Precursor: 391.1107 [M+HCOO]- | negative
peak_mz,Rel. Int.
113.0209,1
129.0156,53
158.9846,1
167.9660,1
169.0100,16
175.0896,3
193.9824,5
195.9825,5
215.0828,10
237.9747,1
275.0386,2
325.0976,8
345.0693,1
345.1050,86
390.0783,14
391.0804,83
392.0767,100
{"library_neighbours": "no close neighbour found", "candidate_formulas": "C18H16F2N2O3 (-1.2 ppm), C14H23N2O4PS (+2.5 ppm), C16H13F3N6 (-8.3 ppm), C19H14F4N2 (+9.2 ppm); 92 CHNOPSFCl formulas within 10 ppm", "formula": "C18H16F2N2O3", "fragments": "345.1050 C18H15F2N2O3-, 325.0976 C18H14FN2O3-, 215.0828 C12H11N2O2-, 129.0156 C6H3F2O-", "neutral_losses": "CH2O2 (formic acid from the adduct) to 345.1050", "smiles": "NC(=O)c1cccc2c1CCCN2C(=O)COc1ccc(F)cc1F", "instrument": "Bruker timsTOF Pro 2", "collision_energy": "20 eV", "ccs": "184.6"}
